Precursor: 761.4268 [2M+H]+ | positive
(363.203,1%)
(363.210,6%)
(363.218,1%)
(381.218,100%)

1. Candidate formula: C23H28N2O3
2. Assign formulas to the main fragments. 381.218 C23H29N2O3+
3. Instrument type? Bruker timsTOF Pro 2
4. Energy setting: 20 eV
5. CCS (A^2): 279.8
